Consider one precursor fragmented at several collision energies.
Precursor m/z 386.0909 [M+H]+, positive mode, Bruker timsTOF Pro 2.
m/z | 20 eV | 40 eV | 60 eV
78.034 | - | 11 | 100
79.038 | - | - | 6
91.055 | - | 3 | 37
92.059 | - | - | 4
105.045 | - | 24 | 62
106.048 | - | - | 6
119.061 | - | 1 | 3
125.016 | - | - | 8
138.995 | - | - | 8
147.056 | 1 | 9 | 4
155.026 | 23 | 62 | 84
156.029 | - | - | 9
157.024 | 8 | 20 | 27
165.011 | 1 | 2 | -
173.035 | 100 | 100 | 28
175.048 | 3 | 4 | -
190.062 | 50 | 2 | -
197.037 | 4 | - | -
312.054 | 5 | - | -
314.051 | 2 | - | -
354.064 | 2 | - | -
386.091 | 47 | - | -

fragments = 190.062 C9H8N3O2+; 173.035 C9H5N2O2+; 155.026 C8H8ClO+; 91.055 C7H7+
formula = C19H16ClN3O4
smiles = COC(=O)CC(NC(=O)c1cnc2ccccn2c1=O)c1ccc(Cl)cc1
